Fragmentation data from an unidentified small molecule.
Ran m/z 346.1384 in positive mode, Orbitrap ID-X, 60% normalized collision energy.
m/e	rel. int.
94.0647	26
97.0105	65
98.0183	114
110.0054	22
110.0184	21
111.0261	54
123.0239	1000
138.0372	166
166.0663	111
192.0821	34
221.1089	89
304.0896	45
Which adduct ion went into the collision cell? [M+H]+
Label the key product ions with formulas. 221.1089 C12H14FN2O+; 192.0821 C11H11FNO+; 166.0663 C9H9FNO+; 138.0372 C7H8NS+; 123.0239 C7H4FO+
Fragment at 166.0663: C9H9FNO+
Neutral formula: C18H20FN3OS
How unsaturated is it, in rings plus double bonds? 10
Identify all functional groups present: amide; tertiary amine; benzene ring; piperazine; thiazole; aryl fluoride
Resolved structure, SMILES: O=C(c1ccc(F)cc1)N1CCN(Cc2nc(C3CC3)cs2)CC1
